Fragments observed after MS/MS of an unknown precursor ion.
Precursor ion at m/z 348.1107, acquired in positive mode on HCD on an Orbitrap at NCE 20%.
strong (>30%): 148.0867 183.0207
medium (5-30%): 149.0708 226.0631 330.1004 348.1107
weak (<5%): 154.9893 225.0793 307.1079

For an [M+H]+ ion, the uncharged species has mass 348.1107 - 1.0073 = 347.1034 Da.
Formula: C17H18ClN3O3, -0.7 ppm, RDBE 10 (one of 34 candidates at 5 ppm).
Given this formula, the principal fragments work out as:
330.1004 C17H17ClN3O2+, loss of water (H2O)
226.0631 C11H13ClNO2+, loss of C6H6N2O
183.0207 C9H8ClO2+, loss of C8H11N3O
154.9893 C7H4ClO2+, loss of C10H15N3O
149.0708 C8H9N2O+, loss of C9H10ClNO2
148.0867 C8H10N3+, loss of C9H9ClO3
Pieces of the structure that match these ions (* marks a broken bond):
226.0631 *CCNC(=O)c1ccc(OCC)c(Cl)c1
183.0207 *C(=O)c1ccc(OCC)c(Cl)c1
154.9893 *Oc1ccc(C(*)=O)cc1Cl
149.0708 *CCNC(=O)c1ccccn1
The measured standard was N-{2-[(3-chloro-4-ethoxybenzoyl)amino]ethyl}-2-pyridinecarboxamide (C17H18ClN3O3), SMILES CCOc1ccc(C(=O)NCCNC(=O)c2ccccn2)cc1Cl.
